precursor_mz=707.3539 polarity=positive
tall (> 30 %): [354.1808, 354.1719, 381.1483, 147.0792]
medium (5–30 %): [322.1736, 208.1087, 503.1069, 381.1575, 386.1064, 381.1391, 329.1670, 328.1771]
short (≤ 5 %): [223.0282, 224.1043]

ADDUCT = [2M+H]+
FORMULA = C20H23N3O3
PRECURSOR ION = C40H47N6O6+
SMILES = O=C(NC1CCCOc2ccccc21)c1c[nH]c(C(=O)N2CCCC2)c1
INSTRUMENT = Bruker timsTOF Pro 2
COLLISION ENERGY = stepped 20/40/60 eV
CCS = 245.2
